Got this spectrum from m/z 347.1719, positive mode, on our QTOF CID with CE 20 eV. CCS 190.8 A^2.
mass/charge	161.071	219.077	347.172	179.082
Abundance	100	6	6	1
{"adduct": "[M+H]+", "candidate_formulas": "C12H25F3N4O2S (-1.2 ppm), C17H22N4O4 (+1.5 ppm), C20H21F3N2 (-3.1 ppm), C11H23N8O3P (+4.5 ppm), C17H23ClN6 (-7.7 ppm); 54 CHNOPSFCl formulas within 10 ppm", "formula": "C17H22N4O4", "smiles": "O=C(COC(=O)c1ccc(NC2CC2)nc1)NC1CCCCNC1=O"}
